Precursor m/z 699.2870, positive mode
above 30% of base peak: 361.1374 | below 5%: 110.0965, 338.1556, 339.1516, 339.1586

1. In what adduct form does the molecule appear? [2M+Na]+
2. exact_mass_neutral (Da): 338.1491
3. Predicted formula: C17H18N6O2
4. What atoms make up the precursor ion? C34H36N12NaO4+
5. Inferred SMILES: N1(C(=O)Nc2cnn(-c3ncccc3C#N)c2)CCC2CCC(O)C21
6. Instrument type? Bruker timsTOF Pro 2
7. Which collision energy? 20/40/60 eV combined
8. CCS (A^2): 250.6
